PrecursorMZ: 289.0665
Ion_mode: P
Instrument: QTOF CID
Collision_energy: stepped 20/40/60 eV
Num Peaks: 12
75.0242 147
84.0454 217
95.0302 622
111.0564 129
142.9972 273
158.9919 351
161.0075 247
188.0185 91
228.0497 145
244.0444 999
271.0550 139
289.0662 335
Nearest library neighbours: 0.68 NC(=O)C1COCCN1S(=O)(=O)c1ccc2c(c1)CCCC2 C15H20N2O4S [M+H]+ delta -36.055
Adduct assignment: [M+H]+
What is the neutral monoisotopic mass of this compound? 288.0580
Molecular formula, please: C11H13FN2O4S
Neutral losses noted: H2O (water) to 271.0550; CH3NO (formamide (or NH3 + CO)) to 244.0444
Best-matching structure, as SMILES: NC(=O)C1(O)CCN(S(=O)(=O)c2ccccc2F)C1
